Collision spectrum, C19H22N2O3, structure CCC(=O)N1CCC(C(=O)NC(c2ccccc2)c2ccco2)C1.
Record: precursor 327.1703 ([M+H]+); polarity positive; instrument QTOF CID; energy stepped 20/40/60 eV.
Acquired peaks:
115.056[5], 126.048[2], 127.055[29], 128.062[40], 129.070[43],
157.065[100]
